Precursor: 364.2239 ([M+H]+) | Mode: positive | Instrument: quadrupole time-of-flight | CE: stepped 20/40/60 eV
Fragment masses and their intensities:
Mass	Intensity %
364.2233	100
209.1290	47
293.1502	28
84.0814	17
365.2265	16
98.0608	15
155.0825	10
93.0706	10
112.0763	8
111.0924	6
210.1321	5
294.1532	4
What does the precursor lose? C4H9N (pyrrolidine) to 293.1502. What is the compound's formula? C19H29N3O4. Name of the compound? rac-(1R,5R,6R)-6-[1-(pyrrolidine-1-carbonyl)piperidine-3-amido]bicyclo[3.2.0]heptane-3-carboxylic acid. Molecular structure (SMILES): O=C(O)C1CC2CC(NC(=O)C3CCCN(C(=O)N4CCCC4)C3)C2C1.
